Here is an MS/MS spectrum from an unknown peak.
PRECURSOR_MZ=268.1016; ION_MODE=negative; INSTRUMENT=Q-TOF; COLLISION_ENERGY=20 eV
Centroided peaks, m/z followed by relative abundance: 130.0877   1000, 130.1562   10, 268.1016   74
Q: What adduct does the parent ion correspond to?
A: [M-H]-
Q: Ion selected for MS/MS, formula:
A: C13H18NO3S-
Q: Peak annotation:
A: 130.0877 C6H12NO2-
Q: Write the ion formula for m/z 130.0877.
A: C6H12NO2-
Q: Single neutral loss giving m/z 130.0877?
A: C7H6OS
Q: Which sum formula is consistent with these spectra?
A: C13H19NO3S
Q: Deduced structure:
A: CCC(C)C(NC(=O)Cc1ccc(C)s1)C(=O)O
